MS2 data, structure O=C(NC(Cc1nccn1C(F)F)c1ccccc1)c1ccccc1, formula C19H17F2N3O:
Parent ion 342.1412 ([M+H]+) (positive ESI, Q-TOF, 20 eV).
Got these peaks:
BEGIN PEAKS
[105.0339] 11
[133.0577] 6
[210.0919] 7
[221.0893] 100
[237.0835] 4
[342.1416] 44
END PEAKS
CCS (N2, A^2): 181.6
